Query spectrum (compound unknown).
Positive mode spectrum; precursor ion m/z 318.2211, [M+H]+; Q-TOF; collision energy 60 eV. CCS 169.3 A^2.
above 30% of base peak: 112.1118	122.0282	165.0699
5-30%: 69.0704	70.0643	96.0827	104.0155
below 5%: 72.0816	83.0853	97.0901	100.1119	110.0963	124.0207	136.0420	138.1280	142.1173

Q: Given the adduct [M+H]+, what is the neutral mass? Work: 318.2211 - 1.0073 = 317.2138 Da.
Taking C15H31N3O2S from the 11 candidates at 10 ppm (+0.4 ppm error, RDBE 2).
Subformula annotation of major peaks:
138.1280 C9H16N+, loss of C6H16N2O2S
136.0420 C4H10NO2S+, loss of C11H22N2
122.0282 C3H8NO2S+, loss of C12H24N2
112.1118 C7H14N+, loss of C8H18N2O2S
110.0963 C7H12N+, loss of C8H20N2O2S
104.0155 C3H6NOS+, loss of C12H26N2O
97.0901 C6H11N+, loss of C9H21N2O2S
70.0643 C4H8N+, loss of C11H24N2O2S
69.0704 C5H9+, loss of C10H23N3O2S
Result: 3-{3-[(4-methylpiperidin-1-yl)methyl]piperidin-1-yl}propane-1-sulfonamide | C15H31N3O2S | CC1CCN(CC2CCCN(CCCS(N)(=O)=O)C2)CC1
